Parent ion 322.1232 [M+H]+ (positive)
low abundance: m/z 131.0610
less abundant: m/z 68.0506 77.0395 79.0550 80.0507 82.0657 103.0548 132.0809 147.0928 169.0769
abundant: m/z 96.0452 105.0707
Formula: C15H19N3O3S
Fragments: 105.0707 C8H9+, 103.0548 C8H7+, 77.0395 C6H5+
Diagnostic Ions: 77.0395 = phenyl
Rdbe: 8
Smiles: Cc1cc(C)cc(-c2noc(CC3CNCCS3(=O)=O)n2)c1
Instrument: Bruker timsTOF Pro 2
Collision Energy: 60 eV
Ccs: 174.5
